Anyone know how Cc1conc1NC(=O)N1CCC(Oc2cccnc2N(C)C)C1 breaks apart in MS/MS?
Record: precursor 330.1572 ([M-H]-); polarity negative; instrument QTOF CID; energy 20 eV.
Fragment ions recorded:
[137.0718 100]; [164.0836 2]; [192.0787 15]; [193.0984 2]
